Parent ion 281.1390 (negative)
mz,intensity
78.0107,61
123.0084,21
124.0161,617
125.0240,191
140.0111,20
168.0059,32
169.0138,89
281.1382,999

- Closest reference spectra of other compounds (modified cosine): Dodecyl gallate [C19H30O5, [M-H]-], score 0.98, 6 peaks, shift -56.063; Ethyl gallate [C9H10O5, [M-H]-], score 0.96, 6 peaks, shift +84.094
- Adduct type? [M-H]-
- Which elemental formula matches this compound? C15H22O5
- What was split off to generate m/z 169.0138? C8H16
- Identify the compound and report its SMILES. CCCCCCCCOC(=O)c1cc(O)c(O)c(O)c1
- Proper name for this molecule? Octyl gallate
- Instrument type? Orbitrap ID-X
- Energy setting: stepped or merged NCE 20/45/60
